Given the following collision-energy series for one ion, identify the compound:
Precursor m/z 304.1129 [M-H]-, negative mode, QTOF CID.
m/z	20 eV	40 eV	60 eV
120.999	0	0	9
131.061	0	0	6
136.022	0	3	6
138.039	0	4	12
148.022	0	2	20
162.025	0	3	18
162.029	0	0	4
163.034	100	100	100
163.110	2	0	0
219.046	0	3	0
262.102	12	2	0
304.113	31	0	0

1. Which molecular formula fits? C15H19N3O2S
2. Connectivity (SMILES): CC(=O)NC(C(=O)Nc1nc2c(C)cccc2s1)C(C)C
